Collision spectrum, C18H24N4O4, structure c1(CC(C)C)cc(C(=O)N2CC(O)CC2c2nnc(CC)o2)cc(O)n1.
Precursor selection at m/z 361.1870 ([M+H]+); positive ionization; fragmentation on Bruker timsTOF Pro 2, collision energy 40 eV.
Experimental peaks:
LARGE (> 30 %): 245.129 [C14H17N2O2+] / 203.082 [C11H11N2O2+] / 178.087 [C10H12NO2+] / 94.029 [C5H4NO+] | MEDIUM (5–30 %): 263.139 [C14H19N2O3+] / 202.075 [C11H10N2O2+] / 150.092 [C9H12NO+] / 108.045 [C6H6NO+] / 107.086 | SMALL (≤ 5 %): 227.119 [C14H15N2O+] / 217.134 [C13H17N2O+] / 196.098 / 122.097 [C8H12N+] / 109.065 / 105.070 / 99.056 [C4H7N2O+] / 84.080 / 68.050 [C4H6N+]
Ion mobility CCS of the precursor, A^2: 191.8
